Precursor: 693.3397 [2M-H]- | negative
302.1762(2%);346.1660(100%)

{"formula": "C19H25NO5", "smiles": "OC(=O)C1CN(C(=O)C2(c3ccc(C)c(OC)c3)CCCC2)CCO1", "instrument": "Bruker timsTOF Pro 2", "collision_energy": "stepped 20/40/60 eV", "ccs": "255.6"}
